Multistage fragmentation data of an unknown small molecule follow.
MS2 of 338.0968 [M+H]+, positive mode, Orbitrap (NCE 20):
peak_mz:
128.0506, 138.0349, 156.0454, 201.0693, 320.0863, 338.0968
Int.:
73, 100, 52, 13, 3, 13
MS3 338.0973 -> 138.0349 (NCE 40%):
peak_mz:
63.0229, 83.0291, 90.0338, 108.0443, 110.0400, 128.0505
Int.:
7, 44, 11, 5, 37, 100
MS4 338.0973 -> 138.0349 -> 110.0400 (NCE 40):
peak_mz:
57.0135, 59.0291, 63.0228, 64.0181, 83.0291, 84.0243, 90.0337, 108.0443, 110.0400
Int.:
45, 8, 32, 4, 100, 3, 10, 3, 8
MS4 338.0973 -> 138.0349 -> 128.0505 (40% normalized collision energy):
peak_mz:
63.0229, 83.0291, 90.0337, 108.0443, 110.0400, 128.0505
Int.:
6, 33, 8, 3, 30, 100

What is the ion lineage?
C15H17FN3O3S+ -(C8H12N2O2S)-> C7H5FNO+ -(CO)-> C6H5FN+
1. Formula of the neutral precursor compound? C15H16FN3O3S
2. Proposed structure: CN(C)S(=O)(=O)c1cccc(NC(=O)Cc2ccc(F)cn2)c1
